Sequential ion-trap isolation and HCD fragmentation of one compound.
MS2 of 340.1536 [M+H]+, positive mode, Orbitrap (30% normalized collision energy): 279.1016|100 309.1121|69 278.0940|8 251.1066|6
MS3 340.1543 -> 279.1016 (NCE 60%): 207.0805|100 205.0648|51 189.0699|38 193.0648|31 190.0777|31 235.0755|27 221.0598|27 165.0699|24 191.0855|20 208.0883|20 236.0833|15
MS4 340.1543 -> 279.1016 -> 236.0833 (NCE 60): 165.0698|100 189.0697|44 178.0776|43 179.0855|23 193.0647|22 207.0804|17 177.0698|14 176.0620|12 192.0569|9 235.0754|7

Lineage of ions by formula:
C20H22NO4+ -(C2H7NO)-> C18H15O3+ -(C2H3O)-> C16H12O2+
Formula: C20H21NO4
Class: Aporphines
Smiles: COc1cc2c(cc1OC)-c1c3c(cc4c1C(C2)N(C)CC4)OCO3
Name: L-dicentrine
Reported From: Stephania pierrei, Stephania abyssinica, Ocotea leucoxylon and others
